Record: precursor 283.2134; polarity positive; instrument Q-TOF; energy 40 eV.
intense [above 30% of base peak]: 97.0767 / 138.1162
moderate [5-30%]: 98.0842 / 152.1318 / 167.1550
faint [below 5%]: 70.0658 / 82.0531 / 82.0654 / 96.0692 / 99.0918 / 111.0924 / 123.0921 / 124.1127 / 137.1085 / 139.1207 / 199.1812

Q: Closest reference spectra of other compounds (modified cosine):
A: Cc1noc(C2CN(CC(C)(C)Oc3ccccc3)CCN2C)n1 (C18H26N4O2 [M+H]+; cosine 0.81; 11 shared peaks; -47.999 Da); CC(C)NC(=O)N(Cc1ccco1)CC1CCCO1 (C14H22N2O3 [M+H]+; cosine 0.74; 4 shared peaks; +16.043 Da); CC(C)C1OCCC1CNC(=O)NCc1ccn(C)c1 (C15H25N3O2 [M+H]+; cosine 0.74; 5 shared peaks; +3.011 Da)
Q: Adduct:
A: [M+H]+
Q: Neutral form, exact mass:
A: 282.2056
Q: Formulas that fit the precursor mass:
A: C14H26N4O2 (+1.9 ppm), C11H27FN4O3 (-2.1 ppm), C9H27ClN8 (+5.0 ppm)
Q: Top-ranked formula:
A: C14H26N4O2
Q: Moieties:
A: methoxy, tertiary amine, piperazine
Q: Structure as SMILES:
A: CCC(C)(CN1CCN(C)C(c2nc(C)no2)C1)OC
